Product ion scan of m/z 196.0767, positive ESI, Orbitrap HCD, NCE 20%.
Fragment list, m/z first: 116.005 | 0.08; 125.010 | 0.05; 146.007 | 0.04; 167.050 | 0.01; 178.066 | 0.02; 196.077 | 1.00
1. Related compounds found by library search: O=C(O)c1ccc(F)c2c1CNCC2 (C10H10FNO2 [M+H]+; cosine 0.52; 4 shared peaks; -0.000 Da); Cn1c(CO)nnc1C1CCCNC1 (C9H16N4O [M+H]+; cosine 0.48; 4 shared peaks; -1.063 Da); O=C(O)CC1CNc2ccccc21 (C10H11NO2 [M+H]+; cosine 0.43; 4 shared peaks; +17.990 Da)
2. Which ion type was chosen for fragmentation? [M+H]+
3. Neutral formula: C10H10FNO2
4. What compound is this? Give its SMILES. O=C(O)c1c(F)ccc2c1CNCC2
